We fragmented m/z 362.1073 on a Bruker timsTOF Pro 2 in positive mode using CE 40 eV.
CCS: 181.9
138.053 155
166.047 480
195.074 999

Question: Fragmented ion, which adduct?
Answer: [M+Na]+
Question: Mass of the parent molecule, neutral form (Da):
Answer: 339.1195
Question: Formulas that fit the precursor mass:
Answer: C16H16F3N3O2 (-4.1 ppm), C11H22FN5O2S2 (-5.4 ppm), C18H20ClF2NO (-6.1 ppm), C11H19F6N3S (-6.8 ppm); 65 CHNOPSFCl formulas within 10 ppm
Question: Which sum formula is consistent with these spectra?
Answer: C16H16F3N3O2
Question: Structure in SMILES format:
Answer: NC(=O)C1CN(Cc2cc(-c3ccccc3)on2)CC1C(F)(F)F
Question: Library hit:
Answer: (3S,4S)-1-[(5-phenyl-1,2-oxazol-3-yl)methyl]-4-(trifluoromethyl)pyrrolidine-3-carboxamide
